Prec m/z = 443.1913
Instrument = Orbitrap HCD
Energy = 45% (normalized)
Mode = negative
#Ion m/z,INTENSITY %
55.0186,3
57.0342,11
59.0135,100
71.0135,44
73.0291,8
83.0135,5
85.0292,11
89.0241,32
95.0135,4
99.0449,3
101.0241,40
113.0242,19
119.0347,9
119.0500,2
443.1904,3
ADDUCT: [M-H]-
PRECURSOR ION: C21H31O10-
FORMULA: C21H32O10
NP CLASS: Terpenoids / Apocarotenoids
GROUPS: carboxylic acid; alcohol; glycoside
SMILES: CC(C=CC1(O)C2(C)COC1(C)CC(OC1OC(CO)C(O)C(O)C1O)C2)=CC(=O)O
